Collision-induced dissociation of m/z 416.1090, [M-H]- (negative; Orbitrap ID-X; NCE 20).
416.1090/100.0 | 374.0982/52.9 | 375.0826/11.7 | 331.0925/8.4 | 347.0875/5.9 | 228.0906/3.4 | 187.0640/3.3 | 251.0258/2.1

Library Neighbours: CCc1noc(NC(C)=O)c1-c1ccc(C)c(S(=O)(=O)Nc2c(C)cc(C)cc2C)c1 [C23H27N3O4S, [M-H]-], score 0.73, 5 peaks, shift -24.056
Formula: C20H20FN3O4S
Groups: amide, aniline nitrogen, sulfonamide, benzene ring, aryl fluoride
Smiles: CC(=O)Nc1onc(C)c1-c1ccc(C)c(S(=O)(=O)Nc2ccc(F)cc2C)c1
Name: N-(4-{3-[(4-FLUORO-2-METHYLPHENYL)SULFAMOYL]-4-METHYLPHENYL}-3-METHYL-1,2-OXAZOL-5-YL)ACETAMIDE
